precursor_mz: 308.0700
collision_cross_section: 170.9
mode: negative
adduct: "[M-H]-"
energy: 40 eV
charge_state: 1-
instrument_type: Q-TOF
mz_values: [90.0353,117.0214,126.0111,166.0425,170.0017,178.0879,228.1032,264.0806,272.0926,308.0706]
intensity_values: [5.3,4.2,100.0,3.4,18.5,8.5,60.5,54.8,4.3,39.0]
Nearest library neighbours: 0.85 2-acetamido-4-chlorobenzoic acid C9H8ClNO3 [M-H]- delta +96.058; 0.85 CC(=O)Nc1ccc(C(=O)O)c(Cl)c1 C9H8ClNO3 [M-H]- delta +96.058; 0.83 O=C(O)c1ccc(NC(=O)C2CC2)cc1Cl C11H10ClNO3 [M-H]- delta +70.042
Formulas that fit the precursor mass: C15H16ClNO4 (+1.6 ppm), C16H12ClN5 (-2.7 ppm), C11H9F2N7O2 (-4.2 ppm), C11H14F3N3O2S (+4.5 ppm), C8H18F2NO7P (-5.2 ppm); 55 CHNOPSFCl formulas within 10 ppm
Top-ranked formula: C15H16ClNO4
Identity: rac-4-[(3aR,6aS)-hexahydro-2H-cyclopenta[b]furan-3a-amido]-2-chlorobenzoic acid
Structure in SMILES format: O=C(O)c1ccc(NC(=O)C23CCCC2OCC3)cc1Cl
